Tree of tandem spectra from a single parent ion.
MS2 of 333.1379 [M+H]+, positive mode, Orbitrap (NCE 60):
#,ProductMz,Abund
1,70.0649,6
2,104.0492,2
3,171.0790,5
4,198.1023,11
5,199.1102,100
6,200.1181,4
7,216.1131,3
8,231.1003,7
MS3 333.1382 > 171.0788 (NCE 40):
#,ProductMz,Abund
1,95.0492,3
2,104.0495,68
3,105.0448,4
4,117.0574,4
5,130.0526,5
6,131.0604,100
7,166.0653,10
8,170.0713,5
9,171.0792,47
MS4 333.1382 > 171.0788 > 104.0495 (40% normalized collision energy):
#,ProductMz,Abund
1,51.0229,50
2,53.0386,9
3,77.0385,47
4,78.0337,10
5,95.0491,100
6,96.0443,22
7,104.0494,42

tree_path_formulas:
C16H21N4O2S+ -(C6H12NO2S)-> C10H9N3+
Formula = C16H20N4O2S
Smiles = O=S(=O)(c1cccc(-c2nnc3n2CCCC3)c1)N1CCCC1
